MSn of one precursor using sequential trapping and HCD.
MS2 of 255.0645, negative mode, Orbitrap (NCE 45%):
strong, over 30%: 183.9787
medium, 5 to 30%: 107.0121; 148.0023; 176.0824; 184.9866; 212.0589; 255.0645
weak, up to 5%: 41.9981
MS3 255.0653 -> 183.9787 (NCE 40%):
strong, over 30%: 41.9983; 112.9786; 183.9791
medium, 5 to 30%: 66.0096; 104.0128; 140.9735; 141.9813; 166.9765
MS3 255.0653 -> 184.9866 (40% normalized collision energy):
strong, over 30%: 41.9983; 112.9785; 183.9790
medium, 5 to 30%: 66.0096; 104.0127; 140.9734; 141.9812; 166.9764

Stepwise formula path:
C10H12ClN4O2- -(C5H11)-> C5HClN4O2-
C10H12ClN4O2- -(C5H10)-> C5H2ClN4O2-
{"adduct": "[M-H]-", "formula": "C10H13ClN4O2", "class": "Purines and purine derivatives", "smiles": "CCCCCn1c(=O)[nH]c(=O)c2[nH]c(Cl)nc21"}
